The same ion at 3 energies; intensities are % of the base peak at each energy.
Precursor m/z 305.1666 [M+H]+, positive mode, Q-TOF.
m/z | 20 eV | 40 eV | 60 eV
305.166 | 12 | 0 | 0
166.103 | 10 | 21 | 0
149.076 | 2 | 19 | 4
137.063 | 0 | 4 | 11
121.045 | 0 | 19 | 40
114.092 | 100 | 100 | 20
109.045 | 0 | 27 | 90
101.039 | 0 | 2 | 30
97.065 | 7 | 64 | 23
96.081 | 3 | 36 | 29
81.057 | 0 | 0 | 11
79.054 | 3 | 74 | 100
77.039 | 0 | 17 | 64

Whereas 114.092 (C6H12NO+) is the most intense fragment under gentle conditions, 79.054 (C6H7+) prevails under harsh ones.
Which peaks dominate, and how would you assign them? 166.103 C10H13FN+, 149.076 C10H10F+, 137.063 C8H8FN+, 121.045 C8H6F+, 114.092 C6H12NO+, 109.045 C7H6F+, 97.065 C6H9O+, 96.081 C6H10N+. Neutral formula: C17H21FN2O2. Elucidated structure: O=C(NCC1(c2ccc(F)cc2)CC1)NC1CC2CCC1O2.
